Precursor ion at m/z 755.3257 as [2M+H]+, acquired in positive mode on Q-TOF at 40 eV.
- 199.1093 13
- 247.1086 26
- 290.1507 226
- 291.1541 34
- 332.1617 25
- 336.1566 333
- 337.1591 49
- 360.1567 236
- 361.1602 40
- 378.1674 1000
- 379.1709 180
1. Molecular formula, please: C18H23N3O6
2. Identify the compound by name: 2-[N-({4-[3-(methylcarbamoyl)benzoyl]morpholin-2-yl}methyl)acetamido]acetic acid
3. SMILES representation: CNC(=O)c1cccc(C(=O)N2CCOC(CN(CC(=O)O)C(C)=O)C2)c1
